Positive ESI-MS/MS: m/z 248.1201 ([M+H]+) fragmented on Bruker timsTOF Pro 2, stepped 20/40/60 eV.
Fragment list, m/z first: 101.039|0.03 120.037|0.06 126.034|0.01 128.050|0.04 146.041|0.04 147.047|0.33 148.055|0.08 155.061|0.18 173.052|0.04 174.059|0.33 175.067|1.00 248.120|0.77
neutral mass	247.1121
precursor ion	C13H15FN3O+
fragments	175.067 C10H8FN2+, 174.059 C10H7FN2+, 173.052 C10H6FN2+, 155.061 C10H7N2+, 148.055 C9H7FN+, 147.047 C9H6FN+, 146.041 C9H5FN+, 128.050 C9H6N+
formula	C13H14FN3O
rdbe	8
groups	amide, aniline nitrogen, benzene ring, pyridine, aryl fluoride
smiles	CN(C)C(=O)CNc1ccnc2cc(F)ccc12
name	2-[(7-fluoroquinolin-4-yl)amino]-N,N-dimethylacetamide
